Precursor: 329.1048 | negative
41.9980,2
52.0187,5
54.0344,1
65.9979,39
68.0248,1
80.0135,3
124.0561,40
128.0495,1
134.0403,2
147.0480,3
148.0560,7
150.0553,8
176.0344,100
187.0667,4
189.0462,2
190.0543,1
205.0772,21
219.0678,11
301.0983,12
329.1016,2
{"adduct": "[M-H]-", "formula": "C16H15FN4O3", "fragments": "124.0561 C7H7FN-", "smiles": "Cc1c(F)cccc1NC(=O)c1cn(CC(O)c2ccco2)nn1", "instrument": "Orbitrap ID-X", "collision_energy": "stepped or merged NCE 15/20/60"}
